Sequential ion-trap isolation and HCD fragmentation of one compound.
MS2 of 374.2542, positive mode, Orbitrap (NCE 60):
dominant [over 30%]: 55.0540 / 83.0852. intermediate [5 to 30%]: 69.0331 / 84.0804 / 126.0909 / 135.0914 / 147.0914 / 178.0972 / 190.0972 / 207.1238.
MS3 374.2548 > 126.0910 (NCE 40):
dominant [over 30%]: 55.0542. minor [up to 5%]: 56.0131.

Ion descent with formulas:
C20H32N5O2+ -(C13H20N4O)-> C7H12NO+
1. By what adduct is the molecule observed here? [M+H]+
2. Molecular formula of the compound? C20H31N5O2
3. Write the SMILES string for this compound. CC1CCN(C(=O)N2CC(CNC(=O)C3CC3)C(c3cncn3C)C2)CC1
